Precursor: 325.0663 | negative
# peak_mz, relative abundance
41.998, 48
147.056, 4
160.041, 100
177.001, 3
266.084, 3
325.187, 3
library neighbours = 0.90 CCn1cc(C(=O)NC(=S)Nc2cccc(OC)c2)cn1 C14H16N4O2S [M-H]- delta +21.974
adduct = [M-H]-
formula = C17H14N2O3S
fragments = 160.041 C9H6NO2-; 41.998 CNO-
smiles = COc1cccc(NC(=S)NC(=O)c2cc3ccccc3o2)c1
instrument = Orbitrap ID-X
collision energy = 20% (normalized)
